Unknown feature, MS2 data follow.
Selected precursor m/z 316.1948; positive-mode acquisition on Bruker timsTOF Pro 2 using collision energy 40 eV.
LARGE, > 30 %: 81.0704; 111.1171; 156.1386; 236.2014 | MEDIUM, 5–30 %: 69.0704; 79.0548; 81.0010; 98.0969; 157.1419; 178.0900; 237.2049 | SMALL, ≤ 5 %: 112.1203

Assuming [M+H]+, what neutral mass results? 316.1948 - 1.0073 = 315.1875 Da.
Of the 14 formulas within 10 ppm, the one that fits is C16H29NO3S (+2.2 ppm, RDBE 3).
Diagnostic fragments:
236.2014 C15H26NO+, loss of CH4O2S
156.1386 C9H18NO+, loss of C7H12O2S
111.1171 C8H15+, loss of C8H15NO3S
98.0969 C6H12N+, loss of C10H18O3S
81.0704 C6H9+, loss of C10H21NO3S
81.0010 CH5O2S+, loss of C15H25NO
69.0704 C5H9+, loss of C11H21NO3S
Structure: CCC1CCCCC1C(=O)NC1CCCC(S(C)(=O)=O)C1 (C16H29NO3S).
Some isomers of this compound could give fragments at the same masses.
